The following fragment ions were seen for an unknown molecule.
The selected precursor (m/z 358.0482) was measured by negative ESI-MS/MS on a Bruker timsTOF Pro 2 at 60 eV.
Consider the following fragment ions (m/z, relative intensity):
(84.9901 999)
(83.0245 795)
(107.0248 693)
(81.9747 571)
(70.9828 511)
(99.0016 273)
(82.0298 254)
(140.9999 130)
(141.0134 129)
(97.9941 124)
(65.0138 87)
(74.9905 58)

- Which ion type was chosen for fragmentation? [M-H]-
- What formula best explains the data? C14H12F3N3O3S
- Substructure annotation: amide; benzene ring; thiazole; trifluoromethyl
- Any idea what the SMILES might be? N(C(C)=O)c1nc(C(=O)NCc2ccccc2OC(F)(F)F)cs1
